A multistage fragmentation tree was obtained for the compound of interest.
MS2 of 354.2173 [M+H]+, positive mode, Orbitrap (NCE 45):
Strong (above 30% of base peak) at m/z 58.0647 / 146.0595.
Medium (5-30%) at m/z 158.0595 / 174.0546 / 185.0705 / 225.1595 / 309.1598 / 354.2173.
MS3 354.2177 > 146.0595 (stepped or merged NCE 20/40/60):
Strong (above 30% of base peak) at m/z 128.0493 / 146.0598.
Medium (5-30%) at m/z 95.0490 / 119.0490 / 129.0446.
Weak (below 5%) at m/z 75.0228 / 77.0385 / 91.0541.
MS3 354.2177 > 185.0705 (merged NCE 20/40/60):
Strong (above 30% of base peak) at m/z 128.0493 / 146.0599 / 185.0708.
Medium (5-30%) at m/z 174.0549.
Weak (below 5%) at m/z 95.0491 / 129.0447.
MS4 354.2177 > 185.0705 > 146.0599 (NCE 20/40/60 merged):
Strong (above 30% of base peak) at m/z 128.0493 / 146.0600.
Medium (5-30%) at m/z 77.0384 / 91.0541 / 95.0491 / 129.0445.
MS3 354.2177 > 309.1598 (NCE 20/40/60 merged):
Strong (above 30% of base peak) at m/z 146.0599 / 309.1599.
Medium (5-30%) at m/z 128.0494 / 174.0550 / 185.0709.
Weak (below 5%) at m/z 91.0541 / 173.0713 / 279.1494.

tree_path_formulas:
C21H28N3O2+ -(C12H20N2O)-> C9H8NO+
C21H28N3O2+ -(C10H19NO)-> C11H9N2O+ -(C2HN)-> C9H8NO+
C21H28N3O2+ -(C2H7N)-> C19H21N2O2+
Composition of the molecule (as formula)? C21H27N3O2
Which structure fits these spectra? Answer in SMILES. CN(C)CC1CN(C(=O)c2ccc3ccccc3n2)CC12CCOCC2
